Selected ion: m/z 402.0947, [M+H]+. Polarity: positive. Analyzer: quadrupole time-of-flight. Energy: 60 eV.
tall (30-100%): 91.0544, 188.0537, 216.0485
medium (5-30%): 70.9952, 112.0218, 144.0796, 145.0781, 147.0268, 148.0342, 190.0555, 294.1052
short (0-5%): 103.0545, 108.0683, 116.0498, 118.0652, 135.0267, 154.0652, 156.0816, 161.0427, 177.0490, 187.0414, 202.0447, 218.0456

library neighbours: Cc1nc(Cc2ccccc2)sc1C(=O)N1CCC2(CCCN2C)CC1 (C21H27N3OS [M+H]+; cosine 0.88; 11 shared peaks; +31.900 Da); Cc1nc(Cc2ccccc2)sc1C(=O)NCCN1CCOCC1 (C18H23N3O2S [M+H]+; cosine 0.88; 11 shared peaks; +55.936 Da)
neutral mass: 401.0868
formula: C19H19N3O3S2
smiles: Cc1nc(Cc2ccccc2)sc1C(=O)Nc1cccc(NS(C)(=O)=O)c1
